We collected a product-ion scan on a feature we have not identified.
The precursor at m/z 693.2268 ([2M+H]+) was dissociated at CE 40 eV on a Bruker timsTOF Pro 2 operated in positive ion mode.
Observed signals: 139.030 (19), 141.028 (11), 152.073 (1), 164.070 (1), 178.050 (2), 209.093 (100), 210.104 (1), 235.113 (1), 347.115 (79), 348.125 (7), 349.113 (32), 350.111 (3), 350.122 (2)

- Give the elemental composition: C18H19ClN2O3
- 2D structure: CNC(=O)c1ccc(OCC(=O)NC(C)c2ccccc2Cl)cc1
